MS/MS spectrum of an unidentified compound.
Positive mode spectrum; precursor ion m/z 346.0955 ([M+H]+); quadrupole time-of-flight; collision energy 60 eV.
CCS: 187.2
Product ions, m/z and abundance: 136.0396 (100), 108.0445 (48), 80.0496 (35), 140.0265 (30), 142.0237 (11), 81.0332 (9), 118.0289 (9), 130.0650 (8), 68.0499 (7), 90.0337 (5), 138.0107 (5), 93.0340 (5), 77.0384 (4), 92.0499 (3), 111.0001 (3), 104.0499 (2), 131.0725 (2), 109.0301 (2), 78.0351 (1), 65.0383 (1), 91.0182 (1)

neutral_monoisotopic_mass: 345.0880. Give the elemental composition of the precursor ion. C17H17ClN3O3+. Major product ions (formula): 140.0265 C7H7ClN+; 136.0396 C7H6NO2+; 130.0650 C9H8N+; 118.0289 C7H4NO+; 108.0445 C6H6NO+; 90.0337 C6H4N+; 80.0496 C5H6N+; 68.0499 C4H6N+. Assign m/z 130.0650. C9H8N+. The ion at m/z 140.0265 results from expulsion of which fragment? C10H10N2O3. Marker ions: 77.0384 = phenyl. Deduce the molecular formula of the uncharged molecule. C17H16ClN3O3. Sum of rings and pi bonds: 11. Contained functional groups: amide, lactam, benzene ring, pyridine, aryl chloride. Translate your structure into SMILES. c1ccc(N2CCC(NC(=O)c3c[nH]c(=O)cc3C)C2=O)c(Cl)c1.
